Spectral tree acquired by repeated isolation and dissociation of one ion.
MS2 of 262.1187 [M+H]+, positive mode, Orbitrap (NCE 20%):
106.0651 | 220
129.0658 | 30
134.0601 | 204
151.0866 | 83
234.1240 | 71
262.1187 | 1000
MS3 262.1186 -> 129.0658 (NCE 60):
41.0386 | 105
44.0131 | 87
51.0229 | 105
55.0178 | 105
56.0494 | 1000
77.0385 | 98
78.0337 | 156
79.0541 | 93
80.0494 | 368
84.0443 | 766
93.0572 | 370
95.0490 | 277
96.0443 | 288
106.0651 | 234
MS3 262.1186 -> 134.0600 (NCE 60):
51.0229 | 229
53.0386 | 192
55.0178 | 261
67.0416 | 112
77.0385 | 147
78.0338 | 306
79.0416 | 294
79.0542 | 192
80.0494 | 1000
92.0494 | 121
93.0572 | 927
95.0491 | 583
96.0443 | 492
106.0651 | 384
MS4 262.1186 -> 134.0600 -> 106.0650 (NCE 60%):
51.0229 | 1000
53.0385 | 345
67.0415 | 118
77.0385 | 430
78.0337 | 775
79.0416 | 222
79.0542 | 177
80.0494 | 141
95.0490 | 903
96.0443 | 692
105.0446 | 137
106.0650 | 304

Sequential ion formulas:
C13H16N3O3+ -(C8H7NO)-> C5H9N2O2+
C13H16N3O3+ -(C5H8N2O2)-> C8H8NO+ -(CO)-> C7H8N+
- Elemental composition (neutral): C13H15N3O3
- Structural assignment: O=C1CCC(NC(=O)CCc2cccnc2)C(=O)N1
